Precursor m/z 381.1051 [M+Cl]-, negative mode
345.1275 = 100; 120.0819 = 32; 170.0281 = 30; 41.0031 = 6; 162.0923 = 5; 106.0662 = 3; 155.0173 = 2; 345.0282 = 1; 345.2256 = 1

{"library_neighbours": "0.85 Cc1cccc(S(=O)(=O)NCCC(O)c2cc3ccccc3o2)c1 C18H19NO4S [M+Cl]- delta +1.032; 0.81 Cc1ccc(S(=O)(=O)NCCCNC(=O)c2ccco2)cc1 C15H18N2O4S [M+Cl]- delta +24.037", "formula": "C18H22N2O3S", "smiles": "Cc1ccc(S(=O)(=O)NCCC(=O)Nc2c(C)cccc2C)cc1", "instrument": "Orbitrap ID-X, MSn scans merged into one pseudo-MS2", "collision_energy": "merged NCE 15/20/40/60"}
